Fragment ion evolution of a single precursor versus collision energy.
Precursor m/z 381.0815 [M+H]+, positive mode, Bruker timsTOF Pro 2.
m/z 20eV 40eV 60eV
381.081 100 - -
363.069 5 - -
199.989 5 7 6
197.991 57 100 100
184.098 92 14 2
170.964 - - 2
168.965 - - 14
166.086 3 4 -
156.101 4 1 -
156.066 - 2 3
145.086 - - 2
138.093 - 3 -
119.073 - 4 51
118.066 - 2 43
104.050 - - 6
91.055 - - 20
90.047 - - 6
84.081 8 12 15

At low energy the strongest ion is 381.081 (C17H22BrN2O3+), but at high energy 197.991 (C8H9BrN+) outgrows it.
{"fragments": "197.991 C8H9BrN+, 184.098 C9H14NO3+, 168.965 C7H6Br+, 119.073 C8H9N+, 118.066 C8H8N+, 91.055 C7H7+, 84.081 C5H10N+", "formula": "C17H21BrN2O3", "smiles": "Cc1cc(N2CC(C(=O)N3CCC(C)(O)C3)CC2=O)ccc1Br"}
